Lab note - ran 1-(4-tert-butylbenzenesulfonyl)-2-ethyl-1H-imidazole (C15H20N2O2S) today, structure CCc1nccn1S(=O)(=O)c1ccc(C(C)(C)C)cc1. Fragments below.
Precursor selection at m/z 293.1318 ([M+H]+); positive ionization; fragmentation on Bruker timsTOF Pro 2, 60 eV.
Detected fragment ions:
77.0401:346 79.0556:240 91.0553:999 93.0709:39 95.0610:30 103.0553:238 105.0709:649 107.0864:20 115.0551:263 117.0710:427 131.0863:50 133.1018:30
Collision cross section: 170.1
